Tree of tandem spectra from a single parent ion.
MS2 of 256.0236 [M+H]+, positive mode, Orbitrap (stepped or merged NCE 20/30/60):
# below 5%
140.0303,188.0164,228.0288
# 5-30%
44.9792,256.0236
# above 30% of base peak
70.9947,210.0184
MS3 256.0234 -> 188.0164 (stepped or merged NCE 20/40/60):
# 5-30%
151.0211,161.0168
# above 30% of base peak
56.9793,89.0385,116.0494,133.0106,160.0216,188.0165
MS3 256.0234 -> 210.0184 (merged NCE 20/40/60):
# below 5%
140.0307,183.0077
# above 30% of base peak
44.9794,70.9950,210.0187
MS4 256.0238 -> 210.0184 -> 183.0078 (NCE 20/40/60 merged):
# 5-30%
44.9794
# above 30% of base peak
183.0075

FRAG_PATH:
C11H8F2NO2S+ -(CH2F2O)-> C10H6NOS+
C11H8F2NO2S+ -(CH2O2)-> C10H6F2NS+ -(CHN)-> C9H5F2S+
{"formula": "C11H7F2NO2S", "smiles": "c1c(-c2nc(CC(=O)O)cs2)ccc(F)c1F"}
